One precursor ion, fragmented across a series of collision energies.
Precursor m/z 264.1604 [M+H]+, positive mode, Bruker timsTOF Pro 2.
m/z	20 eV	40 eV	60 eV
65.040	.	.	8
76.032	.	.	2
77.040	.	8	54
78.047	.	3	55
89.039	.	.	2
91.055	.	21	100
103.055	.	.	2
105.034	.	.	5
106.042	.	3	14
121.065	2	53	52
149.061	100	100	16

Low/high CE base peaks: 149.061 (C9H9O2+) / 91.055 (C7H7+).
Question: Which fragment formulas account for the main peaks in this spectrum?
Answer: 149.061 C9H9O2+, 121.065 C8H9O+, 106.042 C7H6O+, 91.055 C7H7+, 78.047 C6H6+, 77.040 C6H5+
Question: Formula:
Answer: C15H21NO3
Question: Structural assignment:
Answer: COCC1CCC1NC(=O)c1ccc(OC)cc1C
